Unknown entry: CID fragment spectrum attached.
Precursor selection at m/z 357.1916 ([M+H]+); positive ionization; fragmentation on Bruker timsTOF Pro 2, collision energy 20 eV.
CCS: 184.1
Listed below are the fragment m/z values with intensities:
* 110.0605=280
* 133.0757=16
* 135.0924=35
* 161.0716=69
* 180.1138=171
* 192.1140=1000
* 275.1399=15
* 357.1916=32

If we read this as [M+H]+, the neutral should be 357.1916 - 1.0073 = 356.1843 Da.
How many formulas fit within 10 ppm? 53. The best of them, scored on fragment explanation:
C14H25ClN8O +1.0 ppm, 100%
C13H25N8O2P +1.4 ppm, 100%
C19H24N4O3 -1.5 ppm, 100%
C15H20N10O +6.1 ppm, 100%
C15H28N6S2 +7.4 ppm, 100%
Fragment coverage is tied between C19H24N4O3 and C15H20N10O; the assignment is C19H24N4O3 (-1.5 ppm, RDBE 10).
Assigned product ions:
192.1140 C10H14N3O+, loss of C9H11NO2
180.1138 C9H14N3O+, loss of C10H11NO2
161.0716 C9H9N2O+, loss of C10H16N2O2
135.0924 C8H11N2+, loss of C11H14N2O3
110.0605 C6H8NO+, loss of C13H17N3O2
Fragments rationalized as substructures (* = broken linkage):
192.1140 *CC1CC(=O)N(C)C1c1cnn(C)c1
180.1138 *C1CC(=O)N(C)C1c1cnn(C)c1
110.0605 *CC1CC(=O)N(C)C1*
The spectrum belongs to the C19H24N4O3 compound Cc1ccc(OCC(=O)NCC2CC(=O)N(C)C2c2cnn(C)c2)cc1.
